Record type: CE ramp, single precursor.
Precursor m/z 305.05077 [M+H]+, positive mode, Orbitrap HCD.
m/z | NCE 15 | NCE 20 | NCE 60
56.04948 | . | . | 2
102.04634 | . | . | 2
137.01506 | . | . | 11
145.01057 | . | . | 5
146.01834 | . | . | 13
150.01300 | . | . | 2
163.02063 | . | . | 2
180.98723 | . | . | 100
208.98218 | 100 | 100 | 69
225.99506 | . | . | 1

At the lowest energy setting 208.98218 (C10H6ClOS+) is the base peak; at the highest, 180.98723 (C9H6ClS+) is.
Label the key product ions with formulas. 208.98218 C10H6ClOS+; 180.98723 C9H6ClS+; 146.01834 C9H6S+. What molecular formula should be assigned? C15H13ClN2OS. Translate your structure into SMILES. Cc1ccc2c(Cl)c(C(=O)n3nc(C)cc3C)sc2c1.
